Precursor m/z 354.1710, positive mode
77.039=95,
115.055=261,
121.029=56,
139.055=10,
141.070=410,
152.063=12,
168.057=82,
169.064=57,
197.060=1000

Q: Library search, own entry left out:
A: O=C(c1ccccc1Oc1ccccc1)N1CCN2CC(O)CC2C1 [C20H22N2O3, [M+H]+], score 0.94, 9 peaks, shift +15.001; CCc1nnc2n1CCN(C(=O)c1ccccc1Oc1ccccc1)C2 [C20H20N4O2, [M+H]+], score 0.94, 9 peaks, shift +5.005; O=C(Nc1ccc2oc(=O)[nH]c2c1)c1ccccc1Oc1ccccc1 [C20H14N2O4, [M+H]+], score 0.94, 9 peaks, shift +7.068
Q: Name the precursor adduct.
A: [M+H]+
Q: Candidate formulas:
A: C21H23NO4 (+2.9 ppm), C15H24N5O3P (+5.8 ppm), C14H25F6NS (+7.2 ppm), C10H24F4N5O2P (+9.5 ppm), C14H28NO7P (+9.6 ppm); 50 CHNOPSFCl formulas within 10 ppm
Q: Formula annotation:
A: C21H23NO4
Q: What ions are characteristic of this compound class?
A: 77.039 = phenyl
Q: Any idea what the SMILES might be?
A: CCOC(=O)C1CCN(C(=O)c2ccccc2Oc2ccccc2)CC1
Q: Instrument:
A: Bruker timsTOF Pro 2
Q: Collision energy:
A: 60 eV
Q: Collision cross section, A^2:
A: 187.6
